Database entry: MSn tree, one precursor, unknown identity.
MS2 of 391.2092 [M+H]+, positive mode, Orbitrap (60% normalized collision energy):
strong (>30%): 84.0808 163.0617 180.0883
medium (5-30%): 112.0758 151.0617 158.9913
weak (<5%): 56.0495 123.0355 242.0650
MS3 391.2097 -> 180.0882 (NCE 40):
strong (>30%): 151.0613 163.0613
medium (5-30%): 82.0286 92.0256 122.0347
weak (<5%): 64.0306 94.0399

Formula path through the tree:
C18H27N6O4+ -(C11H17NO3)-> C7H10N5O+
Assigned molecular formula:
C18H26N6O4
Deduced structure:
COc1ccc2nnc(CNC(=O)C3CCCN(C(=O)OC(C)(C)C)C3)n2n1
